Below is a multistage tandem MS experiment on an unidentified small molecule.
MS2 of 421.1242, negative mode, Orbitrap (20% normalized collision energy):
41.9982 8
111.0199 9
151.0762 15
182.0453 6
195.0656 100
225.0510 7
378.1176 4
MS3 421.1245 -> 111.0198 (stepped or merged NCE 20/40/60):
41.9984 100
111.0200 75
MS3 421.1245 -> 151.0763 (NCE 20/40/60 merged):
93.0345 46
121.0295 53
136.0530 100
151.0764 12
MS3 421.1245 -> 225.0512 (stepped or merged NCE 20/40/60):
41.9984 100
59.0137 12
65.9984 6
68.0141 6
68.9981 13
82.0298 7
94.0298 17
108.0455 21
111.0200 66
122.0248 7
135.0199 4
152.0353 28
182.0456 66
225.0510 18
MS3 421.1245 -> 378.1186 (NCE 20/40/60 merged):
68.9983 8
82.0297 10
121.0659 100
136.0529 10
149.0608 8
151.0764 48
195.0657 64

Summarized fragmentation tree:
C19H21N2O9- -(C15H18O7)-> C4H3N2O2-
C19H21N2O9- -(C10H10N2O7)-> C9H11O2-
C19H21N2O9- -(C10H12O4)-> C9H9N2O5-
C19H21N2O9- -(CHNO)-> C18H20NO8-
adduct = [M-H]-
formula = C19H22N2O9
np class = Carbohydrates / Nucleosides / Pyrimidine nucleos(t)ides
smiles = COc1cc(C)c(C(=O)OC2C(CO)OC(n3ccc(=O)[nH]c3=O)C2O)c(OC)c1
name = kipukasin D
reported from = Aspergillus versicolor
